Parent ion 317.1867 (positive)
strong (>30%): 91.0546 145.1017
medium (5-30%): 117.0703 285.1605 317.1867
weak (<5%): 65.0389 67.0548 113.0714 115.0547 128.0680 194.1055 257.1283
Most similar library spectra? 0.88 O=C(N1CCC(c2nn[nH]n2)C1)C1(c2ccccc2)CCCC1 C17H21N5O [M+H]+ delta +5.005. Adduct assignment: [M+H]+. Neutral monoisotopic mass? 316.1787. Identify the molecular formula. C18H24N2O3. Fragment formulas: 285.1605 C17H21N2O2+, 145.1017 C11H13+, 117.0703 C9H9+, 115.0547 C9H7+, 91.0546 C7H7+, 67.0548 C5H7+. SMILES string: COC(=O)N1CCC(NC(=O)C2(Cc3ccccc3)CCC2)C1. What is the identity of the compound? methyl 3-(1-benzylcyclobutaneamido)pyrrolidine-1-carboxylate. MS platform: Bruker timsTOF Pro 2. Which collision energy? stepped 20/40/60 eV. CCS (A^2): 172.6.
